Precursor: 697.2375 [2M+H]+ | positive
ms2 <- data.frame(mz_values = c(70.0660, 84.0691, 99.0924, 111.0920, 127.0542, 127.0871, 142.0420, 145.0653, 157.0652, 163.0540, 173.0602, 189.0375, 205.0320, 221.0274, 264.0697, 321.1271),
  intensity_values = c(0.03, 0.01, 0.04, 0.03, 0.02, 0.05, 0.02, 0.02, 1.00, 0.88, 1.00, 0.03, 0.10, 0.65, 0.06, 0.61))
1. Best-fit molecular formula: C17H20N2O4S
2. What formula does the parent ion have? C34H41N4O8S2+
3. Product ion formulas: 264.0697 C13H14NO3S+; 221.0274 C11H9O3S+; 205.0320 C11H9O2S+; 157.0652 C11H9O+; 127.0871 C6H11N2O+
4. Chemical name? 3-ethyl-4-[(4-methoxynaphthalen-1-yl)sulfonyl]piperazin-2-one
5. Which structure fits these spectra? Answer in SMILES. CCC1C(=O)NCCN1S(=O)(=O)c1ccc(OC)c2ccccc12
6. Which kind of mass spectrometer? Bruker timsTOF Pro 2
7. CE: 60 eV
8. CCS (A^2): 256.4
